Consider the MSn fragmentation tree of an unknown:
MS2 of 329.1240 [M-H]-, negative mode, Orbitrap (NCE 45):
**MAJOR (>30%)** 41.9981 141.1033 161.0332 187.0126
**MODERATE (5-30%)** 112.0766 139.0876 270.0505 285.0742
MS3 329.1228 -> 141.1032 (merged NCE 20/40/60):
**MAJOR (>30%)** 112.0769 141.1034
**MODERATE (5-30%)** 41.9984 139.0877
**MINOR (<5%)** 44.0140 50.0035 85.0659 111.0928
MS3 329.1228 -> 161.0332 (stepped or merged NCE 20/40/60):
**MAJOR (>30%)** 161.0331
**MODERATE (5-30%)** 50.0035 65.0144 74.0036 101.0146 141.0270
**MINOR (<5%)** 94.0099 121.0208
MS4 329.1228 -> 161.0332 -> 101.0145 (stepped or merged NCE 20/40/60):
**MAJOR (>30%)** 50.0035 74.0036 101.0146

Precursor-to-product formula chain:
C14H16F3N4O2- -(C7H3F3N2O)-> C7H13N2O-
C14H16F3N4O2- -(C8H12N2O2)-> C6H4F3N2- -(F3H3)-> C6HN2-
Empirical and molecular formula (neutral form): C14H17F3N4O2. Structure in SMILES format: c1cc(C(F)(F)F)ncc1NC(=O)N1CCNC(=O)C1C(C)C.
